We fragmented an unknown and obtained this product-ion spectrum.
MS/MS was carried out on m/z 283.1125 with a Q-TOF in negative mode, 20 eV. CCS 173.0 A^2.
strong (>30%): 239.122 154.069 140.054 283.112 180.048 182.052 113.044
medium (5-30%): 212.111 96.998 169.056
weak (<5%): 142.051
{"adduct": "[M-H]-", "neutral_mass": "284.1195", "precursor_ion": "C13H19N2O3S-", "fragments": "239.122 C12H19N2OS-, 182.052 C8H10N2OS-, 180.048 C9H10NOS-, 169.056 C8H11NOS-, 140.054 C7H10NS-", "neutral_losses": "CO2 (carbon dioxide) to 239.122", "formula": "C13H20N2O3S", "rdbe": "5", "groups": "carboxylic acid; amide; thiazole", "smiles": "CCCN(CC(=O)O)C(=O)c1scnc1C(C)(C)C"}
